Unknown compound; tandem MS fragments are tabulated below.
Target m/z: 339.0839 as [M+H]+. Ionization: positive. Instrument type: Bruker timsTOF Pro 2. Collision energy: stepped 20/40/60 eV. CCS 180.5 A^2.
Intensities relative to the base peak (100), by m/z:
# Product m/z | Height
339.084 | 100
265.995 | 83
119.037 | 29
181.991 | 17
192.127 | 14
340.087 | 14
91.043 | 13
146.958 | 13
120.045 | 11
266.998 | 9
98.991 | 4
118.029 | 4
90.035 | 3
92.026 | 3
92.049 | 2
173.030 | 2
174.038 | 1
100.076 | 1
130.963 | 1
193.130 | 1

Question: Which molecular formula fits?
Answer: C15H18N2O3S2
Question: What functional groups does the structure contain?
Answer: amide, aniline nitrogen, sulfonamide, benzene ring, thiophene
Question: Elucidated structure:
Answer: c1cc(C(=O)N(CC)CC)ccc1NS(=O)(=O)c1cccs1
